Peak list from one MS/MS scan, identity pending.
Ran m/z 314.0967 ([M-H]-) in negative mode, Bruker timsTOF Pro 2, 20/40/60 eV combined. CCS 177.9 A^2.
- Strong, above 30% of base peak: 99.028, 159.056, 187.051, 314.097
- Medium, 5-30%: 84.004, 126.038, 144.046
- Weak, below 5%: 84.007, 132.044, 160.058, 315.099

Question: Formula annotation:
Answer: C16H17N3O2S
Question: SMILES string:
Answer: CC(C)c1ncsc1C(=O)NC1Cc2ccccc2NC1=O
